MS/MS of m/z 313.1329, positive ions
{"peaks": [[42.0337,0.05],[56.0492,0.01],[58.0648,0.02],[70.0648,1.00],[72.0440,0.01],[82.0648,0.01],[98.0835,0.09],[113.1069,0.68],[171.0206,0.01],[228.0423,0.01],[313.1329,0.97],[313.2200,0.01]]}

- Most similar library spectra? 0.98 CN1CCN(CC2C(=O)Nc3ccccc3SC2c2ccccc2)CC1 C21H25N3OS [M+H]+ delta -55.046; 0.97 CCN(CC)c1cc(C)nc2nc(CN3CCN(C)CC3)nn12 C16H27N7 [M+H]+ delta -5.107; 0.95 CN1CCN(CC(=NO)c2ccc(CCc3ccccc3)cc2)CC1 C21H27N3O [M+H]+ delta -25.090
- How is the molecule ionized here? [M+H]+
- Formulas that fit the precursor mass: C13H20N4O3S (0.0 ppm), C12H22ClFN2O4 (+1.3 ppm), C13H17F5N2O (-1.5 ppm), C11H22FN2O5P (+1.9 ppm), C15H21ClF4 (-3.7 ppm); 19 CHNOPSFCl formulas within 5 ppm
- Which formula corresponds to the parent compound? C13H20N4O3S
- Anyone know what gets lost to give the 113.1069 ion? C7H8N2O3S
- Functional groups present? amide; tertiary amine; sulfonamide; benzene ring; piperazine
- Propose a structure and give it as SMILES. CN1CCN(CC(=O)Nc2ccc(S(N)(=O)=O)cc2)CC1
- MS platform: Orbitrap ID-X
- CE: NCE 20/45/60 merged
